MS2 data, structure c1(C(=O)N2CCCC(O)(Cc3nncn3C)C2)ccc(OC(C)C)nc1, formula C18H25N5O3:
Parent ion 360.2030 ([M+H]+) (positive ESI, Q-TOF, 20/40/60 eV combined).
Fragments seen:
pk 360.2035 100
pk 318.1564 61
pk 197.1401 67
pk 179.1295 75
pk 122.0240 93
pk 98.0719 19
pk 96.0813 33
pk 94.0293 17
